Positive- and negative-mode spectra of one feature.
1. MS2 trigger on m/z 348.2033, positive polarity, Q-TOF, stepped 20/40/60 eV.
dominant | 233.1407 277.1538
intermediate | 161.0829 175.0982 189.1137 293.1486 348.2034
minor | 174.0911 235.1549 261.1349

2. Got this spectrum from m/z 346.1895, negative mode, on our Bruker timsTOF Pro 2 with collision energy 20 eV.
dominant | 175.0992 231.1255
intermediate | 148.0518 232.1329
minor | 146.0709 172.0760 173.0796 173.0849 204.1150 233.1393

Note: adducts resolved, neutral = 347.1960 from 348.2033 as [M+H]+; 347.1968 from 346.1895 as [M-H]-.
Question: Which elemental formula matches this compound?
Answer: C17H25N5O3
Question: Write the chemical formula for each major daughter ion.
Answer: from the [M+H]+ precursor, 293.1486 C13H19N5O3+; 233.1407 C12H17N4O+; 189.1137 C10H13N4+; 175.0982 C9H11N4+; 161.0829 C8H9N4+
Question: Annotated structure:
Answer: C=CC(C)ONC(=O)N1CCc2nnc(N3CCCOCC3)cc2C1
